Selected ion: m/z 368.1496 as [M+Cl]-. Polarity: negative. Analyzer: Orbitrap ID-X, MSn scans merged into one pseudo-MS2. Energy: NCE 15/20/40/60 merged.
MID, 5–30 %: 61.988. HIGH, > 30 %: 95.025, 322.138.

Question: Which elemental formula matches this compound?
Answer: C16H23N5O3
Question: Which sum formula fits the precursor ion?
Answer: C16H23ClN5O3-
Question: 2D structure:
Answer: Cc1cn2c3c(=O)n(CCC(C)C)c(=O)n(C)c3nc2n1CCO
